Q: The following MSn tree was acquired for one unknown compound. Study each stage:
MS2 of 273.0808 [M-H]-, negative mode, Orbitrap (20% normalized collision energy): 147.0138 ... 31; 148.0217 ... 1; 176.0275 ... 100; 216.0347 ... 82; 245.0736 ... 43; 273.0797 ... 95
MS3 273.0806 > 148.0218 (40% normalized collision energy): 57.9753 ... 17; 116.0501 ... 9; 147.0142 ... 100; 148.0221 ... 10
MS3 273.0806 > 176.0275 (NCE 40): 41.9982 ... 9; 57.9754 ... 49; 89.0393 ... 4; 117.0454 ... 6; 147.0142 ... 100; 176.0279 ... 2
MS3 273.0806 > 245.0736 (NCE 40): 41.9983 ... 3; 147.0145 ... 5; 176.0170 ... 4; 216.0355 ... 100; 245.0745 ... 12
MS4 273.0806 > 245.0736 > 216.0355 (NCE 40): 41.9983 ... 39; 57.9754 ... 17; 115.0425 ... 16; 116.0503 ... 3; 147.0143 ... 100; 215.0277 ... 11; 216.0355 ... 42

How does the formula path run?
C13H13N4OS- -(C5H7NO)-> C8H6N3S-
C13H13N4OS- -(N2)-> C13H13N2OS- -(C2H5)-> C11H8N2OS-
formula: C13H14N4OS
smiles: O=C(Nc1snnc1-c1ccccc1)C1CCCN1
